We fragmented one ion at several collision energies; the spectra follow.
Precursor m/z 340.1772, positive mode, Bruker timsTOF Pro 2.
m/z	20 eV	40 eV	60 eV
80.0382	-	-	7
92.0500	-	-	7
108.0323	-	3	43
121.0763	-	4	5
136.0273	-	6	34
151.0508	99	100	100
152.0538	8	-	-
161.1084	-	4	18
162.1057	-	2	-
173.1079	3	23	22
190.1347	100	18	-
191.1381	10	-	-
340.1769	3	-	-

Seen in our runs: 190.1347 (C11H16N3+) tops the low-energy scan, 151.0508 (C7H7N2O2+) tops the high-energy scan.
1. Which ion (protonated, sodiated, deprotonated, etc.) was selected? [M+H]+
2. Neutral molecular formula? C18H21N5O2
3. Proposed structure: COc1cncc(NC(=O)N2Cc3cccnc3N3CCCC3C2)c1
